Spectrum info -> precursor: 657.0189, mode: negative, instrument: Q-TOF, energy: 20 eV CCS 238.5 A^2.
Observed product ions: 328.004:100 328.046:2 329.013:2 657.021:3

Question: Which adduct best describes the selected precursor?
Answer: [2M-H]-
Question: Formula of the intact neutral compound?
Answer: C13H12ClNO5S
Question: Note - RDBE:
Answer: 8
